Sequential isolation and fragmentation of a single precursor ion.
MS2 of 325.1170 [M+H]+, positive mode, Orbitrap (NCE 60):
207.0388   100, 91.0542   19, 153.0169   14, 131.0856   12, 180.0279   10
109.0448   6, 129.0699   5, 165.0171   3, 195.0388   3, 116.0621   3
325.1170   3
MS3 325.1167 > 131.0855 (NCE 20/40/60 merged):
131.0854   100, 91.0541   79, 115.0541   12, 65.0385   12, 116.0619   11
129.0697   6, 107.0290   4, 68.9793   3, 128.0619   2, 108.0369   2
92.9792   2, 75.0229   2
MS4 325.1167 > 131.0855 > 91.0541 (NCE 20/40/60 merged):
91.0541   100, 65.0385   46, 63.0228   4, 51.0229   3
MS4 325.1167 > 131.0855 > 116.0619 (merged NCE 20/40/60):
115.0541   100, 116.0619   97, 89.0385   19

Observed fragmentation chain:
C19H18FN2S+ -(C9H7FN2S)-> C10H11+ -(C3H4)-> C7H7+
C19H18FN2S+ -(C9H7FN2S)-> C10H11+ -(CH3)-> C9H8+
- Elemental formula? C19H17FN2S
- What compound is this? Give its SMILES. Fc1ccc(-c2csc(N3CCC(c4ccccc4)C3)n2)cc1
